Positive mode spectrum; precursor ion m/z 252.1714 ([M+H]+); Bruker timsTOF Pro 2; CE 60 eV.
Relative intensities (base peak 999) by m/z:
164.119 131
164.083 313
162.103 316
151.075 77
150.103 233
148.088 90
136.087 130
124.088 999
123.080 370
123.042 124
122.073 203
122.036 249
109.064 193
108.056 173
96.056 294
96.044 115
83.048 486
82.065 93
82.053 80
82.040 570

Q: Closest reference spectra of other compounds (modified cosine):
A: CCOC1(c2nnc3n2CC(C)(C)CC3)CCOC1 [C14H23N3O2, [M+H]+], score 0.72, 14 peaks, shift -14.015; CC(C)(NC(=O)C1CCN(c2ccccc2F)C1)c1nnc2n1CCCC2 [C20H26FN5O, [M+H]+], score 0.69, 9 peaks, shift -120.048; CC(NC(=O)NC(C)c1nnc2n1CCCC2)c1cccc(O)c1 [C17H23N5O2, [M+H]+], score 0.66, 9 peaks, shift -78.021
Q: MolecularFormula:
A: C13H21N3O2
Q: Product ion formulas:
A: 124.088 C6H10N3+, 83.048 C5H7O+, 82.040 C3H4N3+
Q: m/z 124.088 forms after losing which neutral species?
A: C7H12O2
Q: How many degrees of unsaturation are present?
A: 5
Q: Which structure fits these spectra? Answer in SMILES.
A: n1nc(C2(OC(C)C)CCOC2)n2c1CCCC2
